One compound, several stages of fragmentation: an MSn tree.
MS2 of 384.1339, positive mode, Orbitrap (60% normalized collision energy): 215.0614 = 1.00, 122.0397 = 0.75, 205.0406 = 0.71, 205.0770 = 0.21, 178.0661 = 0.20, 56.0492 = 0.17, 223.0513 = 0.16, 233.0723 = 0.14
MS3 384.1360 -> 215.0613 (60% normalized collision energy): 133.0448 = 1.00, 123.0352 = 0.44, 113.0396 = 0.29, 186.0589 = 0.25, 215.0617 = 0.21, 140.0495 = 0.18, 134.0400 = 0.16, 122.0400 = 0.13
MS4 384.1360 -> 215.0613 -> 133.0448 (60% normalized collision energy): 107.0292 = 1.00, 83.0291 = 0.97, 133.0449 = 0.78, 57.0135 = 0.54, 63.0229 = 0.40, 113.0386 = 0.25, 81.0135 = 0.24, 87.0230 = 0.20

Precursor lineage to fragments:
C20H19FN3O4+ -(C8H11NO3)-> C12H8FN2O+
Q: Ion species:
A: [M+H]+
Q: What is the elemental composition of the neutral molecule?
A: C20H18FN3O4
Q: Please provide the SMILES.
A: c1(NC(=O)c2nn(-c3ccc(F)cc3)cc2OCC)ccc2c(c1)OCCO2
